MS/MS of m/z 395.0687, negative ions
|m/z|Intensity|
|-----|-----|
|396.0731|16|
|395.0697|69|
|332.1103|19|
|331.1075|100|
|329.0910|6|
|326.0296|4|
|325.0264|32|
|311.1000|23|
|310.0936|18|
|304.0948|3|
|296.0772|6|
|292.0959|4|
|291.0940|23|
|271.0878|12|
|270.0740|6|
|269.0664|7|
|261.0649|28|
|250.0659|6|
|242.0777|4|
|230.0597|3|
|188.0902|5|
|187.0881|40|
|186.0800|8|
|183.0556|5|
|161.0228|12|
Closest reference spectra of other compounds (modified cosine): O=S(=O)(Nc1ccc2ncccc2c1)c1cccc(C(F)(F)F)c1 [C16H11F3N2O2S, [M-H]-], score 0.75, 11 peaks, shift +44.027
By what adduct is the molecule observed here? [M-H]-
Give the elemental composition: C18H15F3N2O3S
Peak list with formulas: 187.0881 C11H11N2O-; 186.0800 C11H10N2O-
Resolved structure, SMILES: Cc1nc(-c2cccc(NS(=O)(=O)c3ccc(C(F)(F)F)cc3)c2)oc1C
Which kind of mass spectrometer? Bruker timsTOF Pro 2
CE: 40 eV
Collision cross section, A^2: 192.5
